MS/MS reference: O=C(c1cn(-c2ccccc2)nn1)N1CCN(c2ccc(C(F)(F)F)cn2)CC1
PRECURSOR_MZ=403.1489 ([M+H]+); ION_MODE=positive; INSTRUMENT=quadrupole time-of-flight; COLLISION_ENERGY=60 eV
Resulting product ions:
peak 189.064 23
peak 146.061 100
peak 146.022 32
peak 144.082 24
peak 144.045 48
peak 116.050 32
peak 91.055 21
peak 77.039 27
Ion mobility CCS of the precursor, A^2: 190.4
